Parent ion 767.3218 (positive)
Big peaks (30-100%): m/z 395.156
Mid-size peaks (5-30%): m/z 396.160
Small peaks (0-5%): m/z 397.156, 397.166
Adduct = [2M+Na]+
Formula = C18H23F3N2O3
Instrument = Bruker timsTOF Pro 2
Collision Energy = 40 eV
Ccs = 256.4
